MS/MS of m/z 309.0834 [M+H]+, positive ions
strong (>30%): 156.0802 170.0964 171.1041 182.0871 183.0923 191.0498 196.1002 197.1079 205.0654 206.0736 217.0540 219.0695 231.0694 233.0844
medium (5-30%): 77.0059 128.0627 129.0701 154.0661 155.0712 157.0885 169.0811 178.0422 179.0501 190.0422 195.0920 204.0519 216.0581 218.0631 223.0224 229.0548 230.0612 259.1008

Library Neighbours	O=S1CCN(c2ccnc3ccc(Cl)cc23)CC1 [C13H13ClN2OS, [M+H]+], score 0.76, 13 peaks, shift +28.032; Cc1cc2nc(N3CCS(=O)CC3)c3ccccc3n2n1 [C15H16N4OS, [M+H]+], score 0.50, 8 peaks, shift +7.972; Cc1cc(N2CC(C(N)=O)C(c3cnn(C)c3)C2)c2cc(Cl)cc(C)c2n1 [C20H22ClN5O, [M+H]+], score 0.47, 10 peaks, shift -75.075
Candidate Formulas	C8H19F2N2O4PS (-3.2 ppm), C15H17ClN2OS (+3.6 ppm), C11H16O10 (+5.8 ppm), C9H16N4O6S (-9.5 ppm), C7H16Cl2F2N6O (+9.9 ppm); 69 CHNOPSFCl formulas within 10 ppm
Formula	C15H17ClN2OS
Fragments	233.0844 C13H14ClN2+; 231.0694 C13H12ClN2+; 197.1079 C13H13N2+; 183.0923 C12H11N2+; 156.0802 C11H10N+
Groups	benzene ring; pyridine; aryl chloride
Smiles	c1(C)cc(Cl)cc2c(N3CCS(=O)CC3)cc(C)nc12
Name	4-(6-chloro-2,8-dimethylquinolin-4-yl)-1lambda4-thiomorpholin-1-one
Instrument	Bruker timsTOF Pro 2
Collision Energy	60 eV
Ccs	170.1
